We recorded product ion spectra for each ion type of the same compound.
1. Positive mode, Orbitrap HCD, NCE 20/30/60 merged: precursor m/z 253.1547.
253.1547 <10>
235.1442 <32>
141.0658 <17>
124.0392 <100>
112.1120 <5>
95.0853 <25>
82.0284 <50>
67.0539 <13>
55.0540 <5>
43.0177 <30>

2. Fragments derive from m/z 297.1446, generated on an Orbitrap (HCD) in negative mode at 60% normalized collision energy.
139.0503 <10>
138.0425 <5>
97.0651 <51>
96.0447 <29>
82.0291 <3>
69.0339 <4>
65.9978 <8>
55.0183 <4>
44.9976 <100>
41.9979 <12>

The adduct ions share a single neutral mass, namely 252.1474 from 253.1547 as [M+H]+; 252.1464 from 297.1446 as [M+HCOO]-.
1. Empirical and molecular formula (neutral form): C13H20N2O3
2. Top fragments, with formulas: from the [M+H]+ precursor, 235.1442 C13H19N2O2+; 124.0392 C6H6NO2+; 95.0853 C7H11+; 82.0284 C4H4NO+; 43.0177 C2H3O+
3. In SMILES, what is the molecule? Cc1noc(C)c1C(=O)NCC1(CO)CCCC1
